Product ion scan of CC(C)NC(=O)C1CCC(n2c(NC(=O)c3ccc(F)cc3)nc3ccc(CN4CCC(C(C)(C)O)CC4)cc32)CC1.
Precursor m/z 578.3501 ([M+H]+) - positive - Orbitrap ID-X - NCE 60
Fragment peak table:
dominant [over 30%]: 123.0240 [C7H4FO+]. intermediate [5 to 30%]: 86.0599 [C4H8NO+], 146.0713, 147.0552, 168.1383 [C10H18NO+], 253.1449, 268.0881 [C15H11FN3O+], 295.1922 [C18H23N4+]. minor [up to 5%]: 58.0651 [C3H8N+], 83.0854 [C6H11+], 149.0708, 270.1038 [C15H13FN3O+].
